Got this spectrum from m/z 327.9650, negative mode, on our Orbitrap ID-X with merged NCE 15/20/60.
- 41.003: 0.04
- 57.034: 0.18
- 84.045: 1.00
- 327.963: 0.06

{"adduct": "[M-H]-", "neutral_mass": "328.9721", "formula": "C12H12BrNO3S", "smiles": "C1SC(c2cccc(Br)c2)N(C(C)=O)C1C(=O)O", "name": "3-acetyl-2-(3-bromophenyl)-1,3-thiazolidine-4-carboxylic acid"}
